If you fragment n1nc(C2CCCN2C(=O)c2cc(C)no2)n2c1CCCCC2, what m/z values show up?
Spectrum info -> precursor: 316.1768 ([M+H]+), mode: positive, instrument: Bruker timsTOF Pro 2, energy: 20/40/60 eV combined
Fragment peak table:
m/z 82.030=8.1(C4H4NO+) 96.056=4.4(C4H6N3+) 110.024=22.2(C5H4NO2+) 134.072=3.6(C7H8N3+) 138.103=19.2(C7H12N3+) 179.082=12.1(C9H11N2O2+) 190.135=14.6(C11H16N3+) 247.120=11.0 316.179=100.0(C16H22N5O2+).
